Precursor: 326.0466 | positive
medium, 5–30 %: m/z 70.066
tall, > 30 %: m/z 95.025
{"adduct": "[M+H]+", "formula": "C14H13Cl2N3O2", "groups": "amide; benzene ring; pyrrolidine; pyrazole; aryl chloride", "smiles": "O=C(c1cn[nH]c1)N1CCC(Oc2ccc(Cl)c(Cl)c2)C1", "instrument": "Bruker timsTOF Pro 2", "collision_energy": "60 eV", "ccs": "176.8"}
